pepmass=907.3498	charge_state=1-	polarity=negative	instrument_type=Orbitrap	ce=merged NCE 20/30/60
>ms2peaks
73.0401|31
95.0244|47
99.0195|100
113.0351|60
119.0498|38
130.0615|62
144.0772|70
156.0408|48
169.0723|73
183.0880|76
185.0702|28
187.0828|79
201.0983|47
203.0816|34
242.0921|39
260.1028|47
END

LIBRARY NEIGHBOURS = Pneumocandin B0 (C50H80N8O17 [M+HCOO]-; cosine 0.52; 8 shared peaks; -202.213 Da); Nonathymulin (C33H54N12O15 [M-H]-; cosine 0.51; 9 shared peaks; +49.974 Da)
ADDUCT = [M+Cl]-
FORMULA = C42H52N10O11
NAME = Leucokinin VIII
SMILES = CC(NC(=O)CN)C(=O)NC(CO)C(=O)NC(Cc1ccccc1)C(=O)NC(Cc1ccc(O)cc1)C(=O)NC(CO)C(=O)NC(Cc1c[nH]c2ccccc12)C(=O)NCC(N)=O
